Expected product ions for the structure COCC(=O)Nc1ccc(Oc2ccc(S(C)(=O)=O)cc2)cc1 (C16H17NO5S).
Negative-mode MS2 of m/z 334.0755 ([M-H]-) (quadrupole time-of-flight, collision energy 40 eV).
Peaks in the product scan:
strong (>30%): 134.025 255.091
medium (5-30%): 106.030 168.002 171.012 179.060 210.056 274.018 334.077
weak (<5%): 155.018 182.061 183.069 198.059
